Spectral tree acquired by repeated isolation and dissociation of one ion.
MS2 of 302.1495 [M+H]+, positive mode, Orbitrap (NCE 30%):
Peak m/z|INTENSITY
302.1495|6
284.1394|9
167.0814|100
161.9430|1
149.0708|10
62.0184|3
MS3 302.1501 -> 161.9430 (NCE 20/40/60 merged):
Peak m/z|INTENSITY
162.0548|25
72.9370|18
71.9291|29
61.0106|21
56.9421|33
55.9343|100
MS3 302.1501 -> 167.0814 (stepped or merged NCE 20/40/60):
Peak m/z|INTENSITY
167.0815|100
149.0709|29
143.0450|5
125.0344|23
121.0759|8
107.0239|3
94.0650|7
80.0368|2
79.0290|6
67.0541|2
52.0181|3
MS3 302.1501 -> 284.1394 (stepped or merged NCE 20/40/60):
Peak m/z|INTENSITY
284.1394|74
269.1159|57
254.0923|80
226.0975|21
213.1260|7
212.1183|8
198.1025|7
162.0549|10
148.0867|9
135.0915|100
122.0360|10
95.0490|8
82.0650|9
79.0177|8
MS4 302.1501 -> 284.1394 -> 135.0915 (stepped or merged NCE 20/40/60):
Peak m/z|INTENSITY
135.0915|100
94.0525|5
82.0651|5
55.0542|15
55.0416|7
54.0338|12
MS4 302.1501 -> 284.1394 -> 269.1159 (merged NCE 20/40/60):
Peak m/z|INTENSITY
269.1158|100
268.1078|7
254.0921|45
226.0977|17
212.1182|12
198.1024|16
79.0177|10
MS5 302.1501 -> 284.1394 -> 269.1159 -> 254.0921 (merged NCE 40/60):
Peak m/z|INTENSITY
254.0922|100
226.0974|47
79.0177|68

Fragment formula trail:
C16H20N3O3+ -(H2O)-> C16H18N3O2+ -(CH3)-> C15H15N3O2+ -(CH3)-> C14H12N3O2+
Question: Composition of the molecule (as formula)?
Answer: C16H19N3O3
Question: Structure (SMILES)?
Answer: COc1ccc(NC(=O)c2cn3c(n2)CCCC3)c(OC)c1
Question: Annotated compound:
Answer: N-(2,4-DIMETHOXYPHENYL)-5H,6H,7H,8H-IMIDAZO[1,2-A]PYRIDINE-2-CARBOXAMIDE
